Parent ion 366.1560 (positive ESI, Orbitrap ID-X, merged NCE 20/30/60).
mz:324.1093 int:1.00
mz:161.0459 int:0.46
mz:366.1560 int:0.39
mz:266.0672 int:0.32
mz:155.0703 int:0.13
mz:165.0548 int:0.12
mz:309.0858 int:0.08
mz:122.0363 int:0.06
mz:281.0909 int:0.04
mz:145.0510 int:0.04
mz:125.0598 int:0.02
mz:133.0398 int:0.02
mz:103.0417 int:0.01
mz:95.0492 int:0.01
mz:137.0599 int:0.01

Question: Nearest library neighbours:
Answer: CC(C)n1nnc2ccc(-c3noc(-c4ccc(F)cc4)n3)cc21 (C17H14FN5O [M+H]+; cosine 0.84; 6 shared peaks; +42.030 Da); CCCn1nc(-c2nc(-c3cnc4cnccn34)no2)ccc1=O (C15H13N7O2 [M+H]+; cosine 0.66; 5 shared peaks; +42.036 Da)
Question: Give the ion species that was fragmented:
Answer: [M+H]+
Question: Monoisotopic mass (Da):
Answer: 365.1488
Question: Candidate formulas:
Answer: C19H19N5O3 (-0.2 ppm), C13H24ClF4N3O2 (-1.6 ppm), C14H19F4N5O2 (+3.4 ppm); 34 CHNOPSFCl formulas within 5 ppm
Question: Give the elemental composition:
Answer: C19H19N5O3
Question: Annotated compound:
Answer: 6-[5-(3,5-DIMETHOXYPHENYL)-1,2,4-OXADIAZOL-3-YL]-1-(PROPAN-2-YL)-1H-1,2,3-BENZOTRIAZOLE
Question: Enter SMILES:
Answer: COc1cc(OC)cc(-c2nc(-c3ccc4nnn(C(C)C)c4c3)no2)c1
